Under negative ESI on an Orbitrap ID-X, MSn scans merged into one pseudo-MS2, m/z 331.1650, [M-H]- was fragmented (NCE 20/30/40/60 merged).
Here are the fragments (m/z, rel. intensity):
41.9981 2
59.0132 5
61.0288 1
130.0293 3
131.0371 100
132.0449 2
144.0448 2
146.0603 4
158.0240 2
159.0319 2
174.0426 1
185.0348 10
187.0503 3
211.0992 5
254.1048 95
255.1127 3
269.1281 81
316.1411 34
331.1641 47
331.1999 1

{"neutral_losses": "CH3 (a methyl radical) to 316.1411", "formula": "C18H24N2O4", "groups": "amide, alcohol, methoxy, benzene ring, indole", "smiles": "COc1ccc2cc(C(=O)NCC3(OCCO)CCCC3)[nH]c2c1"}
